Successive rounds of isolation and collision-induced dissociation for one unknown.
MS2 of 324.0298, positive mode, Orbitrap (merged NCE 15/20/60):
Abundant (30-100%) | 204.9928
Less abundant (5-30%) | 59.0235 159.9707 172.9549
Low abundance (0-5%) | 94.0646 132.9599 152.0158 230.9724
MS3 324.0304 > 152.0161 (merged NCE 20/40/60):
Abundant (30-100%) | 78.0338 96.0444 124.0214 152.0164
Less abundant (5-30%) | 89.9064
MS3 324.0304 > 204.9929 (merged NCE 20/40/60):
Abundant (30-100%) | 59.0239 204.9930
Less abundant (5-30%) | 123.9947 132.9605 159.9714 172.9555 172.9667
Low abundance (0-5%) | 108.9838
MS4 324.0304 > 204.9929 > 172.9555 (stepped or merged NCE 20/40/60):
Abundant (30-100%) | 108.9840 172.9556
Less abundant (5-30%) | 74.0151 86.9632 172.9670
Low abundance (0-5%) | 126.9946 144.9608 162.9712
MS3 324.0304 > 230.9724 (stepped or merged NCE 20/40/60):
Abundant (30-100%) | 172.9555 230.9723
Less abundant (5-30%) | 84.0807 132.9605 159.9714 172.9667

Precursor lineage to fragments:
C14H12Cl2N3O2+ -(C7H5NO)-> C7H7Cl2N2O+ -(H4N2)-> C7H3Cl2O+
C14H12Cl2N3O2+ -(C6H7N)-> C8H5Cl2N2O2+
adduct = [M+H]+
formula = C14H11Cl2N3O2
smiles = O=C(NNC(=O)c1ccc(Cl)cc1Cl)Nc1ccccc1
